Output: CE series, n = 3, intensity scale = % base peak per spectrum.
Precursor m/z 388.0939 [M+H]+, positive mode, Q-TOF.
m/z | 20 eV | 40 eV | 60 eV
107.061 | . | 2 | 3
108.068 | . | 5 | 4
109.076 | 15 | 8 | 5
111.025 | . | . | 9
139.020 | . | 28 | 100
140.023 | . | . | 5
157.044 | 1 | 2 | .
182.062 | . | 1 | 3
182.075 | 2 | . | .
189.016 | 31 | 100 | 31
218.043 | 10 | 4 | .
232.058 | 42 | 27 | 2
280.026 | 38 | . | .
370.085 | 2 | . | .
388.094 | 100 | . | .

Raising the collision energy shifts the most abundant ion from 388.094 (C16H17F3N3O3S+) to 139.020 (C7H4FO2+).
Q: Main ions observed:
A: 280.026 C10H9F3NO3S+, 232.058 C10H9F3NO2+, 139.020 C7H4FO2+, 109.076 C6H9N2+
Q: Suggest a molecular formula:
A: C16H16F3N3O3S
Q: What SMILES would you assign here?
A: Cn1cc(C2CS(=O)CCN2C(=O)c2ccc(OC(F)F)c(F)c2)cn1
